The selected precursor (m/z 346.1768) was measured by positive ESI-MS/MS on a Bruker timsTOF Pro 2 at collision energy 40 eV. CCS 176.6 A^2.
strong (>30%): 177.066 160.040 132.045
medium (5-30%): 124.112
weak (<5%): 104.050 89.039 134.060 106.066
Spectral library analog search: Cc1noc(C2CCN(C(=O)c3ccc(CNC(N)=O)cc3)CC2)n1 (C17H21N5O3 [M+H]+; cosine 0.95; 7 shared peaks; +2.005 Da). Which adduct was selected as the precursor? [M+H]+. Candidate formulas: C18H23N3O4 (+1.9 ppm), C16H25F2N3OS (+2.6 ppm), C10H28ClN7O2S (-5.4 ppm), C13H29F2N3OS2 (-7.2 ppm), C13H21F2N7O2 (-8.6 ppm); 47 CHNOPSFCl formulas within 10 ppm. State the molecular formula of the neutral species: C18H23N3O4. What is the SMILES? c1(C(=O)N2C(C(=O)O)CC3CCCCC32)ccc(CNC(N)=O)cc1.
